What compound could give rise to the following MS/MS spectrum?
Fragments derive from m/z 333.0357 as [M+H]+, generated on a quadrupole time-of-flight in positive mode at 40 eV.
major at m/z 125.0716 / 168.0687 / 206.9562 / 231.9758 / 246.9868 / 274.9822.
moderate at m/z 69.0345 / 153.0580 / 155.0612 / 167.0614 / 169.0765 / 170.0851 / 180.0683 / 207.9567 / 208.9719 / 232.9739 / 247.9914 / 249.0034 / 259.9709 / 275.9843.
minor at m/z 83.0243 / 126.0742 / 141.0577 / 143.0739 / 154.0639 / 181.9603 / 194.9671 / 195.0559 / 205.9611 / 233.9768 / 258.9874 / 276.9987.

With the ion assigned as [M+H]+, the free molecule has mass 333.0357 - 1.0073 = 332.0284.
Allowing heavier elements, C14H13BrN4O fits at +3.5 ppm (RDBE 10).
Peak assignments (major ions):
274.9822 C12H8BrN2O+, loss of C2H6N2
249.0034 C11H10BrN2+, loss of C3H4N2O
246.9868 C11H8BrN2+, loss of C3H6N2O
232.9739 C10H6BrN2+, loss of C4H8N2O
231.9758 C11H7BrN+, loss of C3H7N3O
206.9562 C8H4BrN2+, loss of C6H10N2O
169.0765 C11H9N2+, loss of C3H5BrN2O
168.0687 C11H8N2+, loss of C3H6BrN2O
125.0716 C6H9N2O+, loss of C8H5BrN2
So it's Cc1noc(C2CCN(c3cccc(Br)c3C#N)C2)n1, which fits C14H13BrN4O.
